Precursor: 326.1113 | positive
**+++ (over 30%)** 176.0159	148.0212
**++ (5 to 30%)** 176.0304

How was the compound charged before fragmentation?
[M+Na]+
Proposed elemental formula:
C15H17N3O4
Chemical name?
2,6-DIMETHOXY-N-[(2-METHOXYPYRIDIN-3-YL)METHYL]PYRIDINE-3-CARBOXAMIDE
Suggested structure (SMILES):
COc1ccc(C(=O)NCc2cccnc2OC)c(OC)n1
Instrument:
Orbitrap ID-X
Energy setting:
NCE 60
